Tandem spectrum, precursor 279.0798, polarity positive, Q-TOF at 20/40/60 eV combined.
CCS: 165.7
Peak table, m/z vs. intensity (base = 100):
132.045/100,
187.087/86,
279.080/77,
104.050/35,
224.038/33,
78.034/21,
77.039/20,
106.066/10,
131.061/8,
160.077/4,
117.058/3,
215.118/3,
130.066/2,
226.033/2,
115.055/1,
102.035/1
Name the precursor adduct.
[M+H]+
Based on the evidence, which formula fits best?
C13H14N2O3S
Tentative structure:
O=S1(=O)CCCN1c1ccc(C(=O)NCC#C)cc1
Common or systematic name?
4-(1,1-dioxo-1lambda6,2-thiazolidin-2-yl)-N-(prop-2-yn-1-yl)benzamide
